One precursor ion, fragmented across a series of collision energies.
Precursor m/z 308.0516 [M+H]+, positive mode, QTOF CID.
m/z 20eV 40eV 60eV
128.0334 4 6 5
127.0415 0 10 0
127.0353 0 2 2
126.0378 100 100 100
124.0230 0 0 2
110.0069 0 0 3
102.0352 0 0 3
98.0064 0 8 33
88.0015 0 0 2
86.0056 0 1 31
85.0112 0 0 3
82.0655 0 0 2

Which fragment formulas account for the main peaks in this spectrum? 126.0378 C6H8NS+; 86.0056 C3H4NS+. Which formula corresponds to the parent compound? C13H13N3O2S2. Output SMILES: CC(C)(NS(=O)(=O)c1ccccc1C#N)c1nccs1.
